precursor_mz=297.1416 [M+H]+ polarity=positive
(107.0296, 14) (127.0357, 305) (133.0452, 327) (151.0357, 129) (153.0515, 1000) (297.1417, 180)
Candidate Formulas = C15H18F2N2O2 (+2.3 ppm), C13H23F2O3P (-3.3 ppm), C14H23ClF2O2 (-3.9 ppm); 26 CHNOPSFCl formulas within 10 ppm
Formula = C15H18F2N2O2
Fragments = 153.0515 C9H7F2+, 151.0357 C9H5F2+, 133.0452 C9H6F+
Groups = amide; alcohol; tertiary amine; benzene ring; piperidine; aryl fluoride
Smiles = NC(=O)C1(O)CCCN(CC=Cc2ccc(F)cc2F)C1
Name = 1-[3-(2,4-difluorophenyl)prop-2-en-1-yl]-3-hydroxypiperidine-3-carboxamide
Instrument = Bruker timsTOF Pro 2
Collision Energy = 20/40/60 eV combined
Ccs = 170.8
